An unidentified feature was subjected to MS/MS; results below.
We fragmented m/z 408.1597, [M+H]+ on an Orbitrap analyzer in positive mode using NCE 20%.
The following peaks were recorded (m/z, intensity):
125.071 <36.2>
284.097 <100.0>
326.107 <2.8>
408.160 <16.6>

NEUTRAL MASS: 407.1528
PRECURSOR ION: C20H22N7OS+
FRAGMENTS: 284.097 C14H14N5S+, 125.071 C6H9N2O+
FORMULA: C20H21N7OS
RDBE: 14
GROUPS: alcohol, thiophene, pyrazole, pyrimidine
SMILES: Cn1cc(C(CO)Nc2nc(-c3cnccn3)nc3sc4c(c23)CCCC4)cn1
